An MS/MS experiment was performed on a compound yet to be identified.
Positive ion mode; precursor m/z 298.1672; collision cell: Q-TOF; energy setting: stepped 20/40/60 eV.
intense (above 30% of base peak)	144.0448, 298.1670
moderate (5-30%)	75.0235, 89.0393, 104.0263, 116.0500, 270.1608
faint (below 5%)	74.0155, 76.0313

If [M+H]+ is correct, the neutral compound is 298.1672 - 1.0073 = 297.1599 Da.
19 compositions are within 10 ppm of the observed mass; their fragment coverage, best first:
C16H19N5O +3.2 ppm, 100%
C8H21ClFN9 +2.3 ppm, 72%
C11H19F4N5 +7.6 ppm, 66%
C8H23N7O3S +5.4 ppm, 64%
The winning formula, C16H19N5O, shows a +3.2 ppm deviation and RDBE 10.
Taking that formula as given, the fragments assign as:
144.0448 C9H6NO+, loss of C7H14N4
116.0500 C8H6N+, loss of C8H14N4O
89.0393 C7H5+, loss of C9H15N5O
75.0235 C6H3+, loss of C10H17N5O
The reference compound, O=C(c1ccc(-n2ccnn2)cc1)N1CCCC2CNCC21, has the formula C16H19N5O.
